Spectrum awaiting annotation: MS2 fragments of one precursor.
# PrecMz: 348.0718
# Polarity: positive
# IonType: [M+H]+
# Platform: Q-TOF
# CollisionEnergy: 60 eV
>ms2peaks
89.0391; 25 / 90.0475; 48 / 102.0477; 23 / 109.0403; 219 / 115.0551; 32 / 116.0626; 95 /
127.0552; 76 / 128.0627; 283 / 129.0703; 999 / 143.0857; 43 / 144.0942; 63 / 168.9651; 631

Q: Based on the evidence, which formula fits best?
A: C16H18BrN3O
Q: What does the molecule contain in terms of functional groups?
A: amide; benzene ring; piperidine; pyrazole; aryl bromide
Q: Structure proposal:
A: O=C(c1ccnn1C)N1CCC(c2cccc(Br)c2)CC1
